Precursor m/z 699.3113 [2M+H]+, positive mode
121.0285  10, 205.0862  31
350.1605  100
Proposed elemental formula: C18H23NO6
What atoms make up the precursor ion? C36H47N2O12+
Contained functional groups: carboxylic acid; amide; alcohol; benzene ring; piperidine
Write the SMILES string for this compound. O=C(c1ccc(OC2CCOCC2)cc1)N1CCC(O)(C(=O)O)CC1
Which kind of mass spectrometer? Bruker timsTOF Pro 2
Energy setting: 20/40/60 eV combined
CCS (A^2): 275.0
